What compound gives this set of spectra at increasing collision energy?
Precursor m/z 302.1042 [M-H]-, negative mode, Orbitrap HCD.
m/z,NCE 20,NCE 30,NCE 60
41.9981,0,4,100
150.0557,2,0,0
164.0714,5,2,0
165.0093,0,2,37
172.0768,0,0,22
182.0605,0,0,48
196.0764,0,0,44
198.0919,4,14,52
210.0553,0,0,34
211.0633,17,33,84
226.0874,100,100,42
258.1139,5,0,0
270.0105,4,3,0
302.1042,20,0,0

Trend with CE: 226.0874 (C14H12NO2-) dominant early, 41.9981 (CNO-) dominant late.
Fragments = 226.0874 C14H12NO2-; 211.0633 C13H9NO2-; 210.0553 C13H8NO2-; 198.0919 C13H12NO-; 196.0764 C13H10NO-; 41.9981 CNO-
Formula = C16H17NO5
Smiles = C(=O)(NCc1cc(C(=O)O)c(C)o1)c1cc(C)ccc1OC
Name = 5-{[(2-methoxy-5-methylphenyl)formamido]methyl}-2-methylfuran-3-carboxylic acid
